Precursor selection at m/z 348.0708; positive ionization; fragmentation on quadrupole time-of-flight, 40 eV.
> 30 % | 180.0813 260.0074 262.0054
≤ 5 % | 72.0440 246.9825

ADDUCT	[M+H]+
FORMULA	C16H18BrN3O
SMILES	c1(CC(NC(=O)N(C)C)c2ccc(Br)cc2)ccccn1
NAME	1-[1-(4-bromophenyl)-2-(pyridin-2-yl)ethyl]-3,3-dimethylurea
